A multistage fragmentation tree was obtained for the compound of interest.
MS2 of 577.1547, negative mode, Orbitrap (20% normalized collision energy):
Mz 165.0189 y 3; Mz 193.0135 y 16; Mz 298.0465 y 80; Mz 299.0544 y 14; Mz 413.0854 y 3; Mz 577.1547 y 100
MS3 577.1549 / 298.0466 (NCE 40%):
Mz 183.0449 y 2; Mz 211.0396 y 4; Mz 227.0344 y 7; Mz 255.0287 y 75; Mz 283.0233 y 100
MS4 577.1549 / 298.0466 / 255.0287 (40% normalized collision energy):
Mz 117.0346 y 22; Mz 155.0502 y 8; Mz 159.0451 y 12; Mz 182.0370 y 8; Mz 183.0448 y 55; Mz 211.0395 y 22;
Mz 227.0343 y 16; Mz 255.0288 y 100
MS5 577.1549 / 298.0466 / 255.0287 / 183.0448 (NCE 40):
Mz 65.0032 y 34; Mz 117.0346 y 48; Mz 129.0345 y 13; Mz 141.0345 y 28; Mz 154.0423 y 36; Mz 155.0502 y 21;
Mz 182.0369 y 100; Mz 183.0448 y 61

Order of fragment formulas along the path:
C27H29O14-, minus C11H19O8 gives C16H10O6-, minus C2H3O gives C14H7O5-
What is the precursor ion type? [M-H]-. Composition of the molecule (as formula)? C27H30O14. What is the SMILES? c1c(OC)cc2oc(-c3ccc(O)cc3)c(OC3OC(CO)C(O)C3OC3OC(C)C(O)C(O)C3O)c(=O)c2c1O.
